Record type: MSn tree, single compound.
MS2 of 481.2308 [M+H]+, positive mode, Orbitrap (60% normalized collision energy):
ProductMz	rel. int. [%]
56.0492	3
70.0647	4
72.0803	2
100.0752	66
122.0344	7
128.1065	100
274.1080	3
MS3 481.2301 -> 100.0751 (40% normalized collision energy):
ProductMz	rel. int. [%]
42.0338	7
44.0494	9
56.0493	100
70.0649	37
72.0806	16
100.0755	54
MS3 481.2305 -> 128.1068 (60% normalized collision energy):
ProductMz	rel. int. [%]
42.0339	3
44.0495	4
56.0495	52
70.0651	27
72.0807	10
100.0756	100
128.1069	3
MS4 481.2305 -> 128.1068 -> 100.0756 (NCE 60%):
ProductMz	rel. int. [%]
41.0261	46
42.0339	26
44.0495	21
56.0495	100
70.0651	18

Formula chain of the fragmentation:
C23H29N8O4+ -(C18H19N7O3)-> C5H10NO+
C23H29N8O4+ -(C16H15N7O3)-> C7H14NO+ -(C2H4)-> C5H10NO+
{"formula": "C23H28N8O4", "smiles": "COc1c(OCCCN2CCOCC2)ccc2c3n(c(=NC(=O)c4cnc(N)nc4)nc12)CCN3", "name": "Copanlisib"}
